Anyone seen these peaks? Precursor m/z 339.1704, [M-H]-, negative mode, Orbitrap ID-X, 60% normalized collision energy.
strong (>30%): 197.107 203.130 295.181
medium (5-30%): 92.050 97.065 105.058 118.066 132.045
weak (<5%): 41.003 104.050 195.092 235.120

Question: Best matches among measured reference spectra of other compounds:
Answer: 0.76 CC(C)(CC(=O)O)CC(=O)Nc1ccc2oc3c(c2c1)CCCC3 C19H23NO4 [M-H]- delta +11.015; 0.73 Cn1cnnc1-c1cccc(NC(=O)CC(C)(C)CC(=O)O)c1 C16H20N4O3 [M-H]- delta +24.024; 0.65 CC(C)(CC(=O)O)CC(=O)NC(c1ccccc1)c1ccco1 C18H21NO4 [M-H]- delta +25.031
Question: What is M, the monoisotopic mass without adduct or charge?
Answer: 340.1787
Question: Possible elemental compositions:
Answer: C15H25ClN6O (-0.5 ppm), C17H28ClF3O (-1.2 ppm), C20H24N2O3 (-3.0 ppm); 19 CHNOPSFCl formulas within 5 ppm
Question: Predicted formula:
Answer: C20H24N2O3
Question: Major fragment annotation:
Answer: 295.181 C19H23N2O-; 203.130 C13H17NO-; 197.107 C13H13N2-; 132.045 C8H6NO-; 118.066 C8H8N-; 105.058 C7H7N-; 97.065 C6H9O-; 92.050 C6H6N-
Question: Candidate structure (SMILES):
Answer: O=C(O)CC(C)(C)CC(=O)Nc1cccc(CCc2ccncc2)c1
Question: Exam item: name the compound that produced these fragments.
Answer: 3,3-dimethyl-5-oxo-5-{3-[2-(4-pyridinyl)ethyl]anilino}pentanoic acid
